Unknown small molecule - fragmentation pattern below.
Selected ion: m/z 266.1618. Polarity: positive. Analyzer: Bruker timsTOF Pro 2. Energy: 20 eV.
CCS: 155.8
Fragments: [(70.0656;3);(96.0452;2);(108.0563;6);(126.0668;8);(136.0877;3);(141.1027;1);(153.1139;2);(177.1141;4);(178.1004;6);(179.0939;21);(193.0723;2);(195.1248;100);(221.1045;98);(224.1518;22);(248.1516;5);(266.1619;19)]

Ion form [M+H]+; neutral M computed as 266.1618 - 1.0073 = 265.1545.
Candidates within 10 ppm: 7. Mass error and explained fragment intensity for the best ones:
C12H19N5O2 +2.4 ppm, 100%
C12H27NOS2 +4.2 ppm, 89%
C7H20ClN9 +5.7 ppm, 87%
The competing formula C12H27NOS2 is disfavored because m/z 126.0668, explained by C12H19N5O2 as C5H8N3O+, is not a subformula ion of it.
Consensus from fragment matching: C12H19N5O2 (+2.4 ppm error, RDBE 6).
Annotated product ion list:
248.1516 C12H18N5O+, loss of water (H2O)
224.1518 C10H18N5O+, loss of ketene (C2H2O)
221.1045 C10H13N4O2+, loss of dimethylamine or ethylamine (C2H7N)
195.1248 C9H15N4O+, loss of C3H5NO
179.0939 C8H11N4O+, loss of C4H9NO
126.0668 C5H8N3O+, loss of C7H12N2O
108.0563 C5H6N3+, loss of C7H14N2O2
Product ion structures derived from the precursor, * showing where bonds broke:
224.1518 *Nc1ccn(C2CCN(C(=O)NCC)C2)n1
221.1045 *C(=O)N1CCC(n2ccc(NC(C)=O)n2)C1
195.1248 *N1CCC(n2ccc(NC(C)=O)n2)C1
126.0668 *n1ccc(NC(C)=O)n1
Spectrum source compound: CCNC(=O)N1CCC(n2ccc(NC(C)=O)n2)C1, C12H19N5O2.
